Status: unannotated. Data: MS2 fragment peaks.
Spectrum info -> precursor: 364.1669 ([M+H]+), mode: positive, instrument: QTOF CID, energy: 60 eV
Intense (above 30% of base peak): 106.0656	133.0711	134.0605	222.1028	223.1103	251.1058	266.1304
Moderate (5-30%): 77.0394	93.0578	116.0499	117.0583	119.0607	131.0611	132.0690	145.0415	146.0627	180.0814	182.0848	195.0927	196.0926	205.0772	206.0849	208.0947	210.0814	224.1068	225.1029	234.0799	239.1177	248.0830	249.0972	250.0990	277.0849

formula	C21H21N3O3
groups	amide, methoxy, benzene ring, pyrazole
smiles	n1(-c2ccccc2)nc(-c2cccc(OC)c2)cc1NC(=O)C1CCCO1
